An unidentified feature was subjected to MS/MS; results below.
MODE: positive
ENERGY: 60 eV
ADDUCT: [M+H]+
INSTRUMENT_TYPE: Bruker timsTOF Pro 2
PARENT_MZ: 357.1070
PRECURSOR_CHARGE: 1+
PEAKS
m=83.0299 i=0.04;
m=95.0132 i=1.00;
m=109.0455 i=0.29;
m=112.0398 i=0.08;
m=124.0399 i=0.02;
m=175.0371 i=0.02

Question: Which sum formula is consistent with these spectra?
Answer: C16H15F3N2O4
Question: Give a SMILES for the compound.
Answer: O=C(CCNC(=O)c1ccco1)NCc1ccccc1OC(F)(F)F
